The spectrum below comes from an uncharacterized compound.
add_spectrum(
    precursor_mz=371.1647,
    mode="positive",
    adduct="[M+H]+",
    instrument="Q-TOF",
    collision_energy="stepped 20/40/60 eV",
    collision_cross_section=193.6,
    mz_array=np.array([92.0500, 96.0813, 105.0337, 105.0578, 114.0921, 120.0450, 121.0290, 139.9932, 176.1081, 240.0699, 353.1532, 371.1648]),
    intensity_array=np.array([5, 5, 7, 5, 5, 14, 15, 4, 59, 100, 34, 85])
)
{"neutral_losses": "H2O (water) to 353.1532", "formula": "C17H26N2O5S", "smiles": "CC(C)CNS(=O)(=O)c1ccc(C(=O)N2CCC(CO)C(O)C2)cc1"}
